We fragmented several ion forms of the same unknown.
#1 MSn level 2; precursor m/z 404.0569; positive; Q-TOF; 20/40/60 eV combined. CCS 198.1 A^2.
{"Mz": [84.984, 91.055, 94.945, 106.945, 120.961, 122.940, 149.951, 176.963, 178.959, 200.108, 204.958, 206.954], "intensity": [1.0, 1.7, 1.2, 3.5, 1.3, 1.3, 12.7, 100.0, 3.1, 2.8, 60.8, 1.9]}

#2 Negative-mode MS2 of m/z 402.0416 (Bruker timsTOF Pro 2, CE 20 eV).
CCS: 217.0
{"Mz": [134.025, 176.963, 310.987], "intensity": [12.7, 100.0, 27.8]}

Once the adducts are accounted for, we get 403.0496 from 404.0569 as [M+H]+, 403.0489 from 402.0416 as [M-H]-.
Neutral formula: C19H15Cl2N3O3. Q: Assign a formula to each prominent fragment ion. from the [M+H]+ precursor, 204.958 C6H3Cl2N2O2+, 176.963 C5H3Cl2N2O+. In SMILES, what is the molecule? O=C(Cn1ncc(Cl)c(Cl)c1=O)Nc1ccc(OCc2ccccc2)cc1.
